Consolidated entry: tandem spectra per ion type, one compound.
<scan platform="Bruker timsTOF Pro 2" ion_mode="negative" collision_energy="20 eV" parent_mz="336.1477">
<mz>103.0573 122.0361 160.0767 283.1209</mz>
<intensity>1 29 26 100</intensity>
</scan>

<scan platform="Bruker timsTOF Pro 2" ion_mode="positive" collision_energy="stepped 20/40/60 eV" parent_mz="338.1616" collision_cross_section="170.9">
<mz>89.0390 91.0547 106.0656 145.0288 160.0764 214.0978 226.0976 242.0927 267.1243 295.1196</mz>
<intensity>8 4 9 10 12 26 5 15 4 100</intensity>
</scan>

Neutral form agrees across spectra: 337.1550 from 336.1477 as [M-H]-, 337.1543 from 338.1616 as [M+H]+.
Assigned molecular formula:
C18H19N5O2
Fragment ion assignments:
from the [M-H]- precursor, 283.1209 C15H15N4O2-, 160.0767 C10H10NO-, 122.0361 C5H4N3O-
Proposed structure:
Cc1cc(NC(=O)C2CN(C)C(=O)c3ccccc32)nn1CCC#N
